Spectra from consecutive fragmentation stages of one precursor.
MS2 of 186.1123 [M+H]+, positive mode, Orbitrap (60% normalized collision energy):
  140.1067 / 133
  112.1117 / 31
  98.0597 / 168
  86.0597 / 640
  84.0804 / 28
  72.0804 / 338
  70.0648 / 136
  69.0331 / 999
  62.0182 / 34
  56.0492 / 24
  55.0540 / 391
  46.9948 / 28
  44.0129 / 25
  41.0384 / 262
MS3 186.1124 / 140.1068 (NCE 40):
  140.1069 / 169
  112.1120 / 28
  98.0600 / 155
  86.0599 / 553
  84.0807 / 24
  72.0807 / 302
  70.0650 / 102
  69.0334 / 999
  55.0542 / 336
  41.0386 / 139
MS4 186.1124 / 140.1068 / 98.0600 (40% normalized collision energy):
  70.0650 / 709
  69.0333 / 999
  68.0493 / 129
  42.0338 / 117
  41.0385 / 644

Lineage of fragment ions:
C9H16NO3+, minus CH2O2 gives C8H14NO+, minus C3H6 gives C5H8NO+
Formula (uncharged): C9H15NO3. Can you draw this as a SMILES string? CC(C)C(C(=O)O)N1CCCC1=O.
